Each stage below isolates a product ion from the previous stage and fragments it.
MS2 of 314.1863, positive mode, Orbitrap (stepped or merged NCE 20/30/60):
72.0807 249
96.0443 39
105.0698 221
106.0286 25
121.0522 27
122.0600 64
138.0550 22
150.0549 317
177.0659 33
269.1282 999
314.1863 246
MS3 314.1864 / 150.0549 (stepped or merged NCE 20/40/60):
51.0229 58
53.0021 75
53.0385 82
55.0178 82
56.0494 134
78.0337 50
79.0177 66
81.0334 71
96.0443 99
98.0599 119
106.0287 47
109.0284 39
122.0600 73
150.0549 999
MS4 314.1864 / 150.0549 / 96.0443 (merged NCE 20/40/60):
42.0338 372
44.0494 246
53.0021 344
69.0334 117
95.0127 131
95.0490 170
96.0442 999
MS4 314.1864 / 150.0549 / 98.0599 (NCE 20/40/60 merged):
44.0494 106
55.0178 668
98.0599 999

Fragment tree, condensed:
C18H24N3O2+, minus C10H16N2 gives C8H8NO2+, minus C3H2O gives C5H6NO+
C18H24N3O2+, minus C10H16N2 gives C8H8NO2+, minus C3O gives C5H8NO+
1. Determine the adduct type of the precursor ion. [M+H]+
2. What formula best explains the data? C18H23N3O2
3. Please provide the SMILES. Cc1cccc(CNC(=O)c2ccc(=O)n(CCN(C)C)c2)c1
4. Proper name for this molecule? 1-[2-(DIMETHYLAMINO)ETHYL]-N-[(3-METHYLPHENYL)METHYL]-6-OXO-1,6-DIHYDROPYRIDINE-3-CARBOXAMIDE
